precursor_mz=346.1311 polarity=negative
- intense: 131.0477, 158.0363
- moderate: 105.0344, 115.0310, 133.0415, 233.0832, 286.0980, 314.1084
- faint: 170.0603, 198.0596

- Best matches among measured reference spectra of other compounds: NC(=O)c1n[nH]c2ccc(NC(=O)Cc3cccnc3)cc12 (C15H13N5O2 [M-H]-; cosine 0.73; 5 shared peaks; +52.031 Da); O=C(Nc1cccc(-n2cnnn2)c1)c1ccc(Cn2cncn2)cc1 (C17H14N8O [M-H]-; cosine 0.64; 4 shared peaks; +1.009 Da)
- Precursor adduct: [M-H]-
- So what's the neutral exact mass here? 347.1382
- Possible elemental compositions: C19H17N5O2 (+0.4 ppm), C8H23Cl2N9O2 (+9.2 ppm), C16H21N5O2S (-9.3 ppm); 60 CHNOPSFCl formulas within 10 ppm
- Elemental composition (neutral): C19H17N5O2
- Which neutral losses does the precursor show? CH4O (methanol) to 314.1084
- From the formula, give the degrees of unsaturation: 14
- Structure, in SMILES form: COc1ccccc1-c1nn(C)cc1C(=O)Nc1cccc2cn[nH]c12
- Which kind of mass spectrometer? Bruker timsTOF Pro 2
- CE: 60 eV
- Collision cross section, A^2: 188.2
